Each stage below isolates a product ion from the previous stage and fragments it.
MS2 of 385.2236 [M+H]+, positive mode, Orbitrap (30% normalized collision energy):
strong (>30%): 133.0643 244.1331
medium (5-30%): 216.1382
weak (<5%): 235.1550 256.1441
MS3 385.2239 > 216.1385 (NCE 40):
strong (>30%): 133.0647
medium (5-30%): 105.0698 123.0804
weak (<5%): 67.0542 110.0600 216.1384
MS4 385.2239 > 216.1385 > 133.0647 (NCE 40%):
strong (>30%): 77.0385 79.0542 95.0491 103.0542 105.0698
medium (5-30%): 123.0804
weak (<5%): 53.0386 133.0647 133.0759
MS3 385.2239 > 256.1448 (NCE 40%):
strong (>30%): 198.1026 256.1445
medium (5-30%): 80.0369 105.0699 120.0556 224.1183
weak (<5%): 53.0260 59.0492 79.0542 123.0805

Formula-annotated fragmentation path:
C21H29N4O3+ -(C7H11N3O2)-> C14H18NO+ -(C5H9N)-> C9H9O+
What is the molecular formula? C21H28N4O3. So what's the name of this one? 1-(3,5-dimethylbenzoyl)-N-[1-(2-methoxyethyl)-1H-pyrazol-3-yl]piperidine-3-carboxamide. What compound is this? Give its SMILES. COCCn1ccc(NC(=O)C2CCCN(C(=O)c3cc(C)cc(C)c3)C2)n1.
